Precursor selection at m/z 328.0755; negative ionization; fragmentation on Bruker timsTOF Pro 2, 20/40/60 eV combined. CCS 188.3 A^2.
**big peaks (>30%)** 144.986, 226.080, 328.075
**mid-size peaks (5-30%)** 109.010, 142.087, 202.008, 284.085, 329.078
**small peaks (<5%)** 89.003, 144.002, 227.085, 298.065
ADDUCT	[M-H]-
CANDIDATE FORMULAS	C15H17ClFNO4 (-0.7 ppm), C14H9F2N7O (-2.7 ppm), C14H20NO4PS (-7.0 ppm), C12H15N3O8 (-9.5 ppm); 71 CHNOPSFCl formulas within 10 ppm
FORMULA	C15H17ClFNO4
PRECURSOR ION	C15H16ClFNO4-
FRAGMENTS	284.085 C14H16ClFNO2-; 226.080 C12H14ClFN-; 202.008 C8H6ClFNO2-; 144.986 C6H3ClFO-; 142.087 C7H12NO2-; 109.010 C6H2FO-
NEUTRAL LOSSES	CO2 (carbon dioxide) to 284.085
NAME	rac-(3R,4R)-1-[2-(3-chloro-4-fluorophenoxy)acetyl]-3,4-dimethylpyrrolidine-3-carboxylic acid
SMILES	CC1CN(C(=O)COc2ccc(F)c(Cl)c2)CC1(C)C(=O)O
